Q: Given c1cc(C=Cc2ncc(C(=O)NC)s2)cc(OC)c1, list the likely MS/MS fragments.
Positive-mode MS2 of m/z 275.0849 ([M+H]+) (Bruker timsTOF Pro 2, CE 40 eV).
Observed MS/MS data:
{"peak_list": [[173.031, 101, "C10H7NS+"], [174.038, 1000, "C10H8NS+"], [186.038, 670, "C11H8NS+"], [201.025, 110, "C11H7NOS+"], [202.032, 418, "C11H8NOS+"], [203.040, 442, "C11H9NOS+"], [218.064, 239, "C12H12NOS+"], [231.059, 240, "C12H11N2OS+"]]}
